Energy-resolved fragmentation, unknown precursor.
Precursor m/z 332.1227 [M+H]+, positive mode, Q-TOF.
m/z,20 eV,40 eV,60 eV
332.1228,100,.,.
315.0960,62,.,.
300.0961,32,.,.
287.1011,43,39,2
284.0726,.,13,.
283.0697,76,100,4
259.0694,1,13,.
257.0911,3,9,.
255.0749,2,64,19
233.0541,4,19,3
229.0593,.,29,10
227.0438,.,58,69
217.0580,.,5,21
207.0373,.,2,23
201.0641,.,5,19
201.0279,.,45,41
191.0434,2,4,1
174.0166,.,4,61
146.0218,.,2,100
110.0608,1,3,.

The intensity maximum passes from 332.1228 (C14H17F3N3O3+) at low energy to 146.0218 (C6H3F3N+) at high energy.
Fragments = 315.0960 C14H14F3N2O3+, 300.0961 C13H13F3N3O2+, 287.1011 C13H14F3N2O2+, 283.0697 C13H10F3N2O2+, 259.0694 C11H10F3N2O2+, 255.0749 C12H10F3N2O+, 233.0541 C9H8F3N2O2+, 229.0593 C10H8F3N2O+
Formula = C14H16F3N3O3
Smiles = COC(=O)c1ccc(C(F)(F)F)nc1N1CCCC(C(N)=O)C1
